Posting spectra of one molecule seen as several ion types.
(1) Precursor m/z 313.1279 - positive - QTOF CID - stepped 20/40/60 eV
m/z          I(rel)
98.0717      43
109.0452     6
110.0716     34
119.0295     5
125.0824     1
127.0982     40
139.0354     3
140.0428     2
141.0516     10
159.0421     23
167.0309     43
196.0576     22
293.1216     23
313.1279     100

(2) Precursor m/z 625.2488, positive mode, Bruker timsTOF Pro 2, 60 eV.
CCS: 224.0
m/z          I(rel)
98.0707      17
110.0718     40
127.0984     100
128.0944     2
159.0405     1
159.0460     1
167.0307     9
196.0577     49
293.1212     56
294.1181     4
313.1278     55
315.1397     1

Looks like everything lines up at 312.1206 from 313.1279 as [M+H]+, 312.1208 from 625.2488 as [2M+H]+ neutral.
Candidate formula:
C14H15F3N4O
Major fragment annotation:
from the [2M+H]+ precursor, 293.1212 C14H15F2N4O+; 167.0307 C9H5F2O+; 127.0984 C5H11N4+; 110.0718 C5H8N3+; 98.0707 C4H8N3+
Give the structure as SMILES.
Cc1nnc(CNC(=O)Cc2cccc(C(F)(F)F)c2)n1C
What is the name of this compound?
N-[(4,5-dimethyl-4H-1,2,4-triazol-3-yl)methyl]-2-[3-(trifluoromethyl)phenyl]acetamide
